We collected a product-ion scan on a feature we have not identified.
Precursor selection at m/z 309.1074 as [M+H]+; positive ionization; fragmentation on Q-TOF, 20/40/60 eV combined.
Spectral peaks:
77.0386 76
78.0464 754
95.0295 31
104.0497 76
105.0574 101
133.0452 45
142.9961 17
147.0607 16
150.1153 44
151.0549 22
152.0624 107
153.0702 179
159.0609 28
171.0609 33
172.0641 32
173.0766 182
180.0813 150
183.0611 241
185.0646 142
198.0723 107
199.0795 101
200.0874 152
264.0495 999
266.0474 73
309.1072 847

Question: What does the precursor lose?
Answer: C2H7N (dimethylamine or ethylamine) to 264.0495
Question: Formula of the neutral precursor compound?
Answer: C15H17FN2O2S
Question: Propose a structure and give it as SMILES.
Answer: CN(C)Cc1cccc(NS(=O)(=O)c2cccc(F)c2)c1
